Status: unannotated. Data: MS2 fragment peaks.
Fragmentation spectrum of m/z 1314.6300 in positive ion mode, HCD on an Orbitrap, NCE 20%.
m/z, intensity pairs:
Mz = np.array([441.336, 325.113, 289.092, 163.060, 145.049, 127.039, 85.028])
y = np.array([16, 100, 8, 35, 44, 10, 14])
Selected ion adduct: [M+NH4]+
Monoisotopic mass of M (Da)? 1296.5986
Assign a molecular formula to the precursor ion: C60H100NO30+
What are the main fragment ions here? 325.113 C12H21O10+; 289.092 C12H17O8+; 163.060 C6H11O5+; 145.049 C6H9O4+; 127.039 C6H7O3+; 85.028 C4H5O2+
Neutral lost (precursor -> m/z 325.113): C48H79NO20
Identify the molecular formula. C60H96O30
Detected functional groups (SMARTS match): ester, alcohol, glycoside
Identify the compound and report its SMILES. CC1(C)CCC2(C(=O)OC3OC(COC4OC(CO)C(O)C(O)C4OC4OC(CO)C(O)C(O)C4O)C(O)C(OC4OC(CO)C(O)C(O)C4O)C3O)CCC3(C)C(=CCC4C5(C)CCC(O)C(C)(C(=O)OC6OC(CO)C(O)C(O)C6O)C5CCC43C)C2C1
